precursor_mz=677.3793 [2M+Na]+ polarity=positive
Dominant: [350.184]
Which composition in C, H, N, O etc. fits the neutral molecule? C19H25N3O2
Which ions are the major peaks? 350.184 C19H25N3NaO2+
Which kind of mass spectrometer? Bruker timsTOF Pro 2
Energy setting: 40 eV
CCS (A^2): 250.4
